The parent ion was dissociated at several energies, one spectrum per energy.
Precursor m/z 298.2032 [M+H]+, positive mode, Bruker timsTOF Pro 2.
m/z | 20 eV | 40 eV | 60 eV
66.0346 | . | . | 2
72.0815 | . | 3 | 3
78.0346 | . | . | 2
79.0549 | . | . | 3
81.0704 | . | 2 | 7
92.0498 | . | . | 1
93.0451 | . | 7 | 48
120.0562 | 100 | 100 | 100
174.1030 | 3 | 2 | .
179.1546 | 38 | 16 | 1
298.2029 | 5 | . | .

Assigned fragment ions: 179.1546 C11H19N2+; 120.0562 C6H6N3+; 93.0451 C5H5N2+. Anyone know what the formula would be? C17H23N5. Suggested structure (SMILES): CC(C)C(NC1CCCC(C#N)C1)c1nnc2ccccn12.
